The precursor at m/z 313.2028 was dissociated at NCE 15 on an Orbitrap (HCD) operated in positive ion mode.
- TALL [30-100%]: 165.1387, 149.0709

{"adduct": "[M+H]+", "formula": "C18H24N4O", "fragments": "165.1387 C10H17N2+, 149.0709 C8H9N2O+", "smiles": "Cc1cc(NC(=O)N(Cc2ccccn2)CC(C)C)cc(C)n1"}
